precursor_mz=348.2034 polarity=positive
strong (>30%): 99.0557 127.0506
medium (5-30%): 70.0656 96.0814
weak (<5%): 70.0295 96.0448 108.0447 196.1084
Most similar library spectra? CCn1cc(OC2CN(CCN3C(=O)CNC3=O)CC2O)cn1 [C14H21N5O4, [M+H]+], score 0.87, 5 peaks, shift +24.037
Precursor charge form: [M+H]+
Based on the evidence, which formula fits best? C17H25N5O3
Assigned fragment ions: 127.0506 C5H7N2O2+, 99.0557 C4H7N2O+, 96.0814 C6H10N+, 70.0656 C4H8N+
Q: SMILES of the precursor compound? CN(C)Cc1cc(OC2CCN(CCN3C(=O)CNC3=O)C2)ccn1
Instrument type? Bruker timsTOF Pro 2
Energy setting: 60 eV
CCS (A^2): 183.4
